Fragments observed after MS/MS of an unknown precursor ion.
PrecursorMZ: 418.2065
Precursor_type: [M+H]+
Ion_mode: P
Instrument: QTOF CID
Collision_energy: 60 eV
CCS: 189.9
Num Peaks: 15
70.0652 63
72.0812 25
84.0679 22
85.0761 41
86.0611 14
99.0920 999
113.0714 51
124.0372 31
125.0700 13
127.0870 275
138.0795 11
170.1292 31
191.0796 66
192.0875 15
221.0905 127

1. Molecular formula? C18H26F3N5O3
2. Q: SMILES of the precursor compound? Cc1nn(CC(F)(F)F)c(C)c1C1COCCN1C(=O)CN1CCN(C)C(=O)C1
